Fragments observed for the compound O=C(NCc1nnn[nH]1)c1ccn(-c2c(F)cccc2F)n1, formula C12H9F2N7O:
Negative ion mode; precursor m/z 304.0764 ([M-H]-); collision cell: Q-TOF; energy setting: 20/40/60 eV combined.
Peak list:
DOMINANT, > 30 %: 159.0370 [C9H4FN2-],179.0428 [C9H5F2N2-],304.0766 [C12H8F2N7O-]. INTERMEDIATE, 5–30 %: 128.0320,139.0305 [C9H3N2-],222.0488 [C10H6F2N3O-]. MINOR, ≤ 5 %: 256.0651,261.0589.
Collision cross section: 178.3
